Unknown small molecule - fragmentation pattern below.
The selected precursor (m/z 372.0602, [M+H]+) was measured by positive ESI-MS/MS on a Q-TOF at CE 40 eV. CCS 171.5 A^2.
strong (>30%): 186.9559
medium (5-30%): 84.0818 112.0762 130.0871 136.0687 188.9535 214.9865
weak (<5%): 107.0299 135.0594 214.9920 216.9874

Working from [M+H]+: M = 372.0602 - 1.0073 = 371.0529 Da.
Allowing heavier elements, C16H19BrFNO3 fits at -0.8 ppm (RDBE 7).
Working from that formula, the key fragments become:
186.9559 C7H5BrF+, loss of C9H15NO3
136.0687 C9H9F+, loss of C7H11BrNO3
130.0871 C6H12NO2+, loss of C10H8BrFO
112.0762 C6H10NO+, loss of C10H10BrFO2
84.0818 C5H10N+, loss of C11H10BrFO3; tetrahydropyridinium (piperidine type)
Product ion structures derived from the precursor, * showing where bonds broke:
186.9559 *Cc1ccc(F)c(Br)c1
136.0687 *c1cc(CC(*)C)ccc1F
130.0871 *N1CCCC(C(=O)O)C1
84.0818 *C1CCCN(*)C1
Correct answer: CC(Cc1ccc(F)c(Br)c1)C(=O)N1CCCC(C(=O)O)C1 with formula C16H19BrFNO3
